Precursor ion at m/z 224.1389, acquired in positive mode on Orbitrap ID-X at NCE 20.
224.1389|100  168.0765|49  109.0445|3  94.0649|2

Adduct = [M+H]+
Formula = C11H17N3O2
Fragments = 168.0765 C7H10N3O2+
Smiles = CC(C)Cn1nnc2c1CC(C(=O)O)CC2
